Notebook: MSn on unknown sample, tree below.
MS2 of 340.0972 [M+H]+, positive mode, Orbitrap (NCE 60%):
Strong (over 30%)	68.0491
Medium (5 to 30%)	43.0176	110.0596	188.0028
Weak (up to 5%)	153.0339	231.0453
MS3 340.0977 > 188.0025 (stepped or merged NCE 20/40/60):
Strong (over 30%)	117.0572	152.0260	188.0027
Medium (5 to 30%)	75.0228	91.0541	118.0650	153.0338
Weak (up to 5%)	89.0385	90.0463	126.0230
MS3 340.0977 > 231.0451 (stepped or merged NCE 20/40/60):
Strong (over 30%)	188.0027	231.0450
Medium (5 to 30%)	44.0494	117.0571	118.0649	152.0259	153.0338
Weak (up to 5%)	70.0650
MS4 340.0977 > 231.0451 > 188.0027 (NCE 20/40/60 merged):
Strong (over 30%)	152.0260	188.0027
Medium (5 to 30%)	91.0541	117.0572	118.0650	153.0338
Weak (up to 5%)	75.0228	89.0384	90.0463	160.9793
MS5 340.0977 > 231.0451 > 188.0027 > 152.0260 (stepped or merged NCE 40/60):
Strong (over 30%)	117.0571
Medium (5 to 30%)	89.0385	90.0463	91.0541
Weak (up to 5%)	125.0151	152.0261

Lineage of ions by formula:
C16H20Cl2N3O+ -(C8H12N2O)-> C8H8Cl2N+
C16H20Cl2N3O+ -(C6H7NO)-> C10H13Cl2N2+ -(C2H5N)-> C8H8Cl2N+ -(ClH)-> C8H7ClN+
Q: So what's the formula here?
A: C16H19Cl2N3O
Q: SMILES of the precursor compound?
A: Cc1noc(C)c1CN1CCN(c2cccc(Cl)c2Cl)CC1
Q: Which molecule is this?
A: 1-(2,3-dichlorophenyl)-4-[(3,5-dimethyl-1,2-oxazol-4-yl)methyl]piperazine
